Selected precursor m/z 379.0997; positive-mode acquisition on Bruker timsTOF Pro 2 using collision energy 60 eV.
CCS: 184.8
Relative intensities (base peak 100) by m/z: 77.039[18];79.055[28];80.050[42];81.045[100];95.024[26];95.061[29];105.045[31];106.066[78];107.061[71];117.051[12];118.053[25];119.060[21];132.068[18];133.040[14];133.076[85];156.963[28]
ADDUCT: [M+H]+
FORMULA: C17H19ClN4O2S
SMILES: CC(C)n1nccc1C1OCCCC1c1nc(-c2ccsc2Cl)no1
NAME: 3-(2-chlorothiophen-3-yl)-5-[(2R,3R)-2-[1-(propan-2-yl)-1H-pyrazol-5-yl]oxan-3-yl]-1,2,4-oxadiazole
